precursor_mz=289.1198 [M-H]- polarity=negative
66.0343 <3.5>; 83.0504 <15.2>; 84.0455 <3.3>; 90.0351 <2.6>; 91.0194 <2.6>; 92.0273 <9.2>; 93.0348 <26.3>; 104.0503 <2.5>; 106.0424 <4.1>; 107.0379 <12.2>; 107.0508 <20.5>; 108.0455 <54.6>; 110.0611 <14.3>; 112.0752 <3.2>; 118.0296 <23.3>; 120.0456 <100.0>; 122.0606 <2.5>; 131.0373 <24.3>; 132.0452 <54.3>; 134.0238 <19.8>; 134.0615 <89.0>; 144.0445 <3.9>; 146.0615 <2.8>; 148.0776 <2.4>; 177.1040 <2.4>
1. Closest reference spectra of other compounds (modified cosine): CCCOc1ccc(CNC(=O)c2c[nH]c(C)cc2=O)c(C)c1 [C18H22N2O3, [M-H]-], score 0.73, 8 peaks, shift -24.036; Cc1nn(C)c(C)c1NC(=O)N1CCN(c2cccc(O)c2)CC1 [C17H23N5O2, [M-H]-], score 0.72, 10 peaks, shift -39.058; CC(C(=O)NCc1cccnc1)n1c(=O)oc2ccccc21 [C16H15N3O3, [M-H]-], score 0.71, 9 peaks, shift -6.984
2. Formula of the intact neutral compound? C15H18N2O4
3. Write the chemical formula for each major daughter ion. 134.0615 C8H8NO-, 132.0452 C8H6NO-, 131.0373 C8H5NO-, 120.0456 C7H6NO-, 118.0296 C7H4NO-, 108.0455 C6H6NO-, 107.0508 C7H7O-, 93.0348 C6H5O-
4. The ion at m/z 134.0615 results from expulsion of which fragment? C7H9NO3
5. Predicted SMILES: C1CN(c2cccc(O)c2)CCN1C(=O)C1(C(=O)O)CC1
6. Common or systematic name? 1-[4-(3-hydroxyphenyl)piperazine-1-carbonyl]cyclopropane-1-carboxylic acid
7. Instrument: Bruker timsTOF Pro 2
8. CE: 60 eV
9. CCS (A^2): 164.5
